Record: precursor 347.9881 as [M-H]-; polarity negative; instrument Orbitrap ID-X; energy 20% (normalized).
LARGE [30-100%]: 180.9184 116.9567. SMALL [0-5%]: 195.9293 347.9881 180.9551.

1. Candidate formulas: C11H12ClN3O4S2 (-1.1 ppm), C12H7F4N3OS2 (-3.7 ppm), C14H5F2N3O4S (-4.3 ppm); 58 CHNOPSFCl formulas within 5 ppm
2. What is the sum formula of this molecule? C11H12ClN3O4S2
3. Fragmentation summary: 195.9293 C4H3ClNO2S2-; 180.9184 C4H2ClO2S2-; 116.9567 C4H2ClS-
4. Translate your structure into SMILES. Cc1c(C(NS(=O)(=O)c2ccc(Cl)s2)C(=O)O)cnn1C
